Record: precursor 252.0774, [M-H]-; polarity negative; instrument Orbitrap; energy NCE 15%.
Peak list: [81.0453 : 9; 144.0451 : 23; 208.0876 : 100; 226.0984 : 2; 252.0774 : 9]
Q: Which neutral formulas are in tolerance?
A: C11H15ClF3N (+0.7 ppm), C9H12ClN7 (+1.6 ppm), C14H11N3O2 (-1.8 ppm); 7 CHNOPSFCl formulas within 5 ppm
Q: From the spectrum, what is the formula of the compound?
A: C14H11N3O2
Q: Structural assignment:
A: Cc1nccn1-c1cc(C(=O)O)c2ccccc2n1
Q: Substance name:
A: 2-(2-methyl-1H-imidazol-1-yl)quinoline-4-carboxylic acid
